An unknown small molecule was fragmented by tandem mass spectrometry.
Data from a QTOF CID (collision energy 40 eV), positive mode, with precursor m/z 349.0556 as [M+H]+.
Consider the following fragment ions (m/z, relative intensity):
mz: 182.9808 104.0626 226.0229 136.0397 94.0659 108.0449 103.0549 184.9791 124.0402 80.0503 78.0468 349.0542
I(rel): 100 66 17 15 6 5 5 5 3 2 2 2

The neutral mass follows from [M+H]+ as 349.0556 - 1.0073 = 348.0483 Da.
Allowing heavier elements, C16H17BrN2O2 fits at +2.8 ppm (RDBE 9).
Annotated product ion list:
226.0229 C10H13BrN+, loss of C6H5NO2
182.9808 C8H8Br+, loss of C8H10N2O2
136.0397 C7H6NO2+, loss of C9H12BrN
104.0626 C8H8+, loss of C8H10BrN2O2
94.0659 C6H8N+, loss of C10H10BrNO2
Product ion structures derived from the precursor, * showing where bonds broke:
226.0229 *CN(C)CCc1ccc(Br)cc1
182.9808 *CCc1ccc(Br)cc1
136.0397 *Cc1ncccc1C(=O)O
104.0626 *CCc1ccc(*)cc1
Here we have 2-({[2-(4-bromophenyl)ethyl](methyl)amino}methyl)pyridine-3-carboxylic acid, C16H17BrN2O2, whose SMILES is CN(CCc1ccc(Br)cc1)Cc1ncccc1C(=O)O.
